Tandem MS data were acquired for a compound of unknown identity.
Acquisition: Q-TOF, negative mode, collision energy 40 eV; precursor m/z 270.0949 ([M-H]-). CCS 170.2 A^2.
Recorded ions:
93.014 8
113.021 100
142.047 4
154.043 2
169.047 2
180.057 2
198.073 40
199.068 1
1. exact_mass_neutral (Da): 271.1020
2. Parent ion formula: C13H14F2NO3-
3. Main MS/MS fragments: 198.073 C10H10F2NO-; 113.021 C6H3F2-; 93.014 C6H2F-
4. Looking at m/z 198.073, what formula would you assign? C10H10F2NO-
5. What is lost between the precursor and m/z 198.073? C3H4O2
6. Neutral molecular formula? C13H15F2NO3
7. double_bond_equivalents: 6
8. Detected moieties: carboxylic acid, amide, benzene ring, aryl fluoride
9. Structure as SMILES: CCC(=O)N(CCC(=O)O)Cc1ccc(F)c(F)c1
10. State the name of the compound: 3-{N-[(3,4-difluorophenyl)methyl]propanamido}propanoic acid
